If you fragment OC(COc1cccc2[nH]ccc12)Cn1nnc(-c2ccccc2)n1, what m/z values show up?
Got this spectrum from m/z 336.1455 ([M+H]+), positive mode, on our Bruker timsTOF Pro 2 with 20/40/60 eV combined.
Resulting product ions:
77.038 : 19 (C6H5+)
91.054 : 20
104.050 : 52 (C7H6N+)
105.034 : 25
116.050 : 18 (C8H6N+)
118.066 : 21 (C8H8N+)
132.045 : 22 (C8H6NO+)
144.081 : 57 (C10H10N+)
172.076 : 86 (C11H10NO+)
203.093 : 100 (C10H11N4O+)
235.087 : 17
336.146 : 21 (C18H18N5O2+)
Ion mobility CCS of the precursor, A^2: 168.9
